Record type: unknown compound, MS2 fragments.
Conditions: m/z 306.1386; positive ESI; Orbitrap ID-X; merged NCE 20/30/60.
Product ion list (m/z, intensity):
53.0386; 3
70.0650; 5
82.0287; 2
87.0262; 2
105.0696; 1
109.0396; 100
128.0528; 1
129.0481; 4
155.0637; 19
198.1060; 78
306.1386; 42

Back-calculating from [M+H]+, 306.1386 - 1.0073 yields a neutral mass of 305.1313 Da.
Only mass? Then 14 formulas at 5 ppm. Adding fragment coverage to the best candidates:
C14H19N5OS +1.0 ppm, 100%
C13H21ClFN3O2 +2.3 ppm, 96%
C11H20FN5O2S -2.8 ppm, 100%
C12H21FN3O3P +2.8 ppm, 98%
C12H24N3O2PS -4.5 ppm, 100%
Tie-break: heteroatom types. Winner C14H19N5OS (+1.0 ppm, RDBE 8); runner-up C11H20FN5O2S needs more element kinds.
Candidate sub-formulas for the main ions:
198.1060 C9H16N3S+, loss of C5H4N2O
155.0637 C7H11N2S+, loss of C7H9N3O
129.0481 C5H9N2S+, loss of C9H11N3O
109.0396 C5H5N2O+, loss of C9H15N3S
70.0650 C4H8N+, loss of C10H12N4OS
The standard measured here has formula C14H19N5OS and structure Cc1nc(N2CCN(C(=O)c3cn[nH]c3C)CC2)sc1C.
